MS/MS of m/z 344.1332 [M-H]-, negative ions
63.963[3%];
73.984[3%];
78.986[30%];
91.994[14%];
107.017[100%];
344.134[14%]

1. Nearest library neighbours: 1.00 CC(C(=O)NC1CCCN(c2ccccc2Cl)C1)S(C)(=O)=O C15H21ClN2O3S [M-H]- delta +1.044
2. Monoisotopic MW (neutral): 345.1399
3. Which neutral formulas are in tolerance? C12H29ClN3O2PS (-0.5 ppm), C19H23NO3S (+1.8 ppm), C10H28N5O2PS2 (-5.0 ppm); 59 CHNOPSFCl formulas within 10 ppm
4. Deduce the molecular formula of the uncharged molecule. C19H23NO3S
5. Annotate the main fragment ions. 107.017 C3H7O2S-, 91.994 C2H4O2S-, 78.986 CH3O2S-
6. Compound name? N-(1,3-diphenylpropyl)-2-methanesulfonylpropanamide
7. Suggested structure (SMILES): CC(C(=O)NC(CCc1ccccc1)c1ccccc1)S(C)(=O)=O
8. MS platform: Bruker timsTOF Pro 2
9. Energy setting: 20/40/60 eV combined
10. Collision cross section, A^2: 186.4
